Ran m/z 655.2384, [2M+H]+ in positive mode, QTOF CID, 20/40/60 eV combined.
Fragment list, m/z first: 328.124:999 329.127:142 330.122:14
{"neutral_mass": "327.1154", "formula": "C16H17N5OS", "fragments": "328.124 C16H18N5OS+"}
